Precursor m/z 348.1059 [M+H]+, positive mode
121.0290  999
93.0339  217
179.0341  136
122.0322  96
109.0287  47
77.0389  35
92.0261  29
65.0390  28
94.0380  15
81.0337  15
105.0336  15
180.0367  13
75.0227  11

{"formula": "C15H16F3NO5", "precursor_ion": "C15H17F3NO5+", "diagnostic_ions": "77.0389 = phenyl", "smiles": "O=C(O)COc1ccc(C(=O)N2CCOCC2CC(F)(F)F)cc1", "instrument": "Bruker timsTOF Pro 2", "collision_energy": "60 eV", "ccs": "174.4"}
